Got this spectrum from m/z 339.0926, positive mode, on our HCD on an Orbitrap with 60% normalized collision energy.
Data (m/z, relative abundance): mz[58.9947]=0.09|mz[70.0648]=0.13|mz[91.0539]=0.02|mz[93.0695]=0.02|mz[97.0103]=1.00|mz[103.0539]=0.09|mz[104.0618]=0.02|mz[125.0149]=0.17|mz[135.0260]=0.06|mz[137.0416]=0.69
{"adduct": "[M+H]+", "formula": "C16H19ClN2O2S", "smiles": "C(C)(O)(CNC(=O)NCc1ccc(Cl)cc1)Cc1ccsc1"}
